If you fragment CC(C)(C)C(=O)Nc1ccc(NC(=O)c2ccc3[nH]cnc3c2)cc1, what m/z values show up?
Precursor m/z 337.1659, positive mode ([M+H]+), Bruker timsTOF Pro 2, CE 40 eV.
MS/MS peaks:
| m/z | rel. int. | ion |
|---|---|---|
| 117.046 | 12 | C7H5N2+ |
| 119.061 | 25 | C7H7N2+ |
| 145.040 | 100 | C8H5N2O+ |
| 193.134 | 4 | C11H17N2O+ |
| 253.109 | 10 | C14H13N4O+ |
| 263.094 | 10 | C15H11N4O+ |
